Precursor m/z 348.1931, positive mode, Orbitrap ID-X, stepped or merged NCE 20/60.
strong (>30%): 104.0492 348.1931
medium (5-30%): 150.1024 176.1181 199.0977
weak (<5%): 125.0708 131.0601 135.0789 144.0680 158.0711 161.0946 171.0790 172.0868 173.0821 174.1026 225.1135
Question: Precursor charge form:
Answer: [M+H]+
Question: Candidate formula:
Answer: C19H21N7
Question: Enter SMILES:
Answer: CCc1cnc(N2CCN(c3ccc(-c4ccncc4)nn3)CC2)nc1
